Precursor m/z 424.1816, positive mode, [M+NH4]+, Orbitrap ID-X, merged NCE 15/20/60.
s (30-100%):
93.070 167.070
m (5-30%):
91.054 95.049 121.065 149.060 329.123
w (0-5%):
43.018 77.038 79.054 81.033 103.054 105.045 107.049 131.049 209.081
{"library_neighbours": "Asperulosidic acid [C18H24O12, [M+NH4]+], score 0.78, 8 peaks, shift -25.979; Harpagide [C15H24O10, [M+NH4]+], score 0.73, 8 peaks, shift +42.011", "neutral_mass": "406.1475", "formula": "C17H26O11", "fragments": "167.070 C9H11O3+; 121.065 C8H9O+; 93.070 C7H9+", "class": "Terpene glycosides", "name": "8-O-Acetylharpagide", "smiles": "CC(=O)OC1(C)CC(O)C2(O)C=COC(OC3OC(CO)C(O)C(O)C3O)C12", "main_family": "Lamiaceae"}
